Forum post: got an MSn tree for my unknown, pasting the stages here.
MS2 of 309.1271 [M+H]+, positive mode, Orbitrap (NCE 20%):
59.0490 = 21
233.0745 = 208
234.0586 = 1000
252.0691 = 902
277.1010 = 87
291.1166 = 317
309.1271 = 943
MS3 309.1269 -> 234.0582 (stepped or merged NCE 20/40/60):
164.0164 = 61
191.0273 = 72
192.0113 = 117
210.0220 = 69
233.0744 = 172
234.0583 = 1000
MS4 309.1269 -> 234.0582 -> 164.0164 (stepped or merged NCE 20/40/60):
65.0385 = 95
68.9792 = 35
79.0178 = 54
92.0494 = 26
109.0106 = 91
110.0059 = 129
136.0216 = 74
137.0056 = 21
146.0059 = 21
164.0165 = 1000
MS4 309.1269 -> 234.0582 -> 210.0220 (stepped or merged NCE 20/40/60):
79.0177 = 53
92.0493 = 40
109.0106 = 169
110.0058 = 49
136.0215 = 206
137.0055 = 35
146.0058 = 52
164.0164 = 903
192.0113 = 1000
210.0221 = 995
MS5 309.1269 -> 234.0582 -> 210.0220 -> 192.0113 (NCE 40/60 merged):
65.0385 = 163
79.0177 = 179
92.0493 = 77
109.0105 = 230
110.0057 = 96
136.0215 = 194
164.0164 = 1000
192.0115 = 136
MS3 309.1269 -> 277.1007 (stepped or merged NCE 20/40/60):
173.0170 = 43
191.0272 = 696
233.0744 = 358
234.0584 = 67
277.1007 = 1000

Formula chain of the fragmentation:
C15H21N2O3S+ -(C3H9NO)-> C12H12NO2S+ -(C4H6O)-> C8H6NOS+
C15H21N2O3S+ -(CH4O)-> C14H17N2O2S+
formula	C15H20N2O3S
smiles	s1c(C)c(C(=O)NCCOC)c2c(=O)n(CCC)ccc12
name	N-(2-METHOXYETHYL)-2-METHYL-4-OXO-5-PROPYL-4H,5H-THIENO[3,2-C]PYRIDINE-3-CARBOXAMIDE
